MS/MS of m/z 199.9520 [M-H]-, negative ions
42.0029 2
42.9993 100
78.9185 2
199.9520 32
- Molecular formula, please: C5H5BBrNO2
- What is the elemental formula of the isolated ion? C5H4BBrNO2-
- To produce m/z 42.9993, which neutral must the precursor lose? C5H4BrN
- Which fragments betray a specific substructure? 78.9185 = bromide
- Which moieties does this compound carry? pyridine; aryl bromide
- Give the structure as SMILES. OB(O)c1ccc(Br)nc1
- Which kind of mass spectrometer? Orbitrap ID-X
- Collision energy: NCE 15/20/60 merged
